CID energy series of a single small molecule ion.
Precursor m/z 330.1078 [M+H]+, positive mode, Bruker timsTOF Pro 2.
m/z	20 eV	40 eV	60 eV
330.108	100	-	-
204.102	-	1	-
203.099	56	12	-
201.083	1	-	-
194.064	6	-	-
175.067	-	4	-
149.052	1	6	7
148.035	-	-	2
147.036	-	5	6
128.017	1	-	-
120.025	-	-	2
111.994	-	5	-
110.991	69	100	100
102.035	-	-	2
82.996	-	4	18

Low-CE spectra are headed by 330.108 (C17H17FN3OS+); high-CE spectra are headed by 110.991 (C5H3OS+).
{"formula": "C17H16FN3OS", "smiles": "C1(NC(=O)c2ccsc2)CCN(c2ccc(C#N)cc2F)CC1"}
